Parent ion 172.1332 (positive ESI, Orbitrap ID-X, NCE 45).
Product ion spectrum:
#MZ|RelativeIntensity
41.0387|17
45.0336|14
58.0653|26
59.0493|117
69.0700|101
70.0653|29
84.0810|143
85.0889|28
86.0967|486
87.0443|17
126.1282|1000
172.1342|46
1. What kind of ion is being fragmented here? [M+H]+
2. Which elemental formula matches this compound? C9H17NO2
3. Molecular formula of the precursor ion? C9H18NO2+
4. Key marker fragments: 84.0810 = tetrahydropyridinium (piperidine type)
5. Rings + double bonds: 2
6. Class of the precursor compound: Organic acids and derivatives / Carboxylic acids and derivatives
7. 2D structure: CC(C)(C(=O)O)N1CCCCC1
